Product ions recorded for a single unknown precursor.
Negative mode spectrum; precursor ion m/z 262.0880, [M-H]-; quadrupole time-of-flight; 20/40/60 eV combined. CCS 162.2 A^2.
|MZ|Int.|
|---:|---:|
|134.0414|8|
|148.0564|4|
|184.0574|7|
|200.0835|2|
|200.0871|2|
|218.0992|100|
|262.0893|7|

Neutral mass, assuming [M-H]-: 262.0880 + 1.0073 = 263.0953 Da.
Taking C14H14FNO3 from the 19 candidates at 10 ppm (-1.9 ppm error, RDBE 8).
Peak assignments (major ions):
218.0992 C13H13FNO-, loss of carbon dioxide (CO2)
184.0574 C12H7FN-, loss of C2H6O3
148.0564 C9H7FN-, loss of C5H6O3
134.0414 C8H5FN-, loss of C6H8O3
The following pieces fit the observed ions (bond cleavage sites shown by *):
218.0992 *C1Cc2cc(F)ccc2N(C(=O)C2CC2)C1
148.0564 *C1Cc2cc(F)ccc2N(*)C1
These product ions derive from O=C(O)C1Cc2cc(F)ccc2N(C(=O)C2CC2)C1, molecular formula C14H14FNO3.
The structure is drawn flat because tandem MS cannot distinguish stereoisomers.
